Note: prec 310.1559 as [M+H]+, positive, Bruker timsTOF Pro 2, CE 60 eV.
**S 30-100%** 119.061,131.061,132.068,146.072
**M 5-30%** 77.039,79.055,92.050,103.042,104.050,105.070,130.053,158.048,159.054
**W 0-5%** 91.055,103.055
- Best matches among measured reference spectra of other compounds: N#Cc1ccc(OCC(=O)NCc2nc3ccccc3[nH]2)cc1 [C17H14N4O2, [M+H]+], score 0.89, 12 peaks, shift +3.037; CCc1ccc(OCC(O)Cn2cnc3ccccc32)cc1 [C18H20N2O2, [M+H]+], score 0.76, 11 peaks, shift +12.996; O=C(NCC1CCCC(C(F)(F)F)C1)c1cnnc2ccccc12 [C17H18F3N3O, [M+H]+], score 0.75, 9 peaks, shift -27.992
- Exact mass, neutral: 309.1477
- Molecular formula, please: C18H19N3O2
- Assign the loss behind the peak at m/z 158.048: C9H14NO
- Structure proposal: c1cccc2nc(CNC(=O)COc3c(C)cccc3C)[nH]c12
